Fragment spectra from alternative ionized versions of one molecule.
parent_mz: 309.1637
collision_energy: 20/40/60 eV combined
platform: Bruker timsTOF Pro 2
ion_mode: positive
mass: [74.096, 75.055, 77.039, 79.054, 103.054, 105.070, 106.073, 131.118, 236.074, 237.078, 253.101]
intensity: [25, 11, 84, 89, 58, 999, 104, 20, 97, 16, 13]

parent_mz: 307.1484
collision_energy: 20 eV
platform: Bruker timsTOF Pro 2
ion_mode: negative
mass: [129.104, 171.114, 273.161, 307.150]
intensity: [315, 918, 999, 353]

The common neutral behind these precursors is 308.1564 from 309.1637 as [M+H]+, 308.1557 from 307.1484 as [M-H]-.
Candidate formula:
C16H24N2O2S
What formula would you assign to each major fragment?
from the [M+H]+ precursor, 236.074 C12H14NO2S+; 105.070 C8H9+; 103.054 C8H7+; 79.054 C6H7+; 77.039 C6H5+
Can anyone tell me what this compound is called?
N-tert-butyl-2-(2-{[(4-methylphenyl)methyl]sulfanyl}acetamido)acetamide
Proposed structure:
Cc1ccc(CSCC(=O)NCC(=O)NC(C)(C)C)cc1
